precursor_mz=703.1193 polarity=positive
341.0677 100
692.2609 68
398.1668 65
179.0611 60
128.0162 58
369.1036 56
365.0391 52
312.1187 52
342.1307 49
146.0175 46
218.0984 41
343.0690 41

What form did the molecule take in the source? [2M+Na]+. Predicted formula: C15H17ClN2O3S. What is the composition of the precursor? C30H34Cl2N4NaO6S2+. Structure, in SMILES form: O=S(=O)(Cc1ccno1)NC(c1ccc(Cl)cc1)C1CCC1. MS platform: Bruker timsTOF Pro 2. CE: stepped 20/40/60 eV. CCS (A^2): 245.4.
